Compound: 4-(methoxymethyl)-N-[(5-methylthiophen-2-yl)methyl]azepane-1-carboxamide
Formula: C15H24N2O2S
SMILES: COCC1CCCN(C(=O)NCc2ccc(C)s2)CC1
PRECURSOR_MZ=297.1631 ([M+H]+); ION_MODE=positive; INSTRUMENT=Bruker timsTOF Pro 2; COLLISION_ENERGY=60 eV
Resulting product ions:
67.0547:12[C5H7+] 70.0656:8[C4H8N+] 77.0392:23[C6H5+] 78.0467:18[C6H6+] 82.0657:5[C5H8N+] 91.0547:4[C7H7+] 93.0704:6[C7H9+] 95.0861:8[C7H11+] 96.0812:6[C6H10N+] 110.0971:11[C7H12N+] 111.0267:100[C6H7S+] 112.1125:5[C7H14N+]
Ion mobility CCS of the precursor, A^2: 169.8
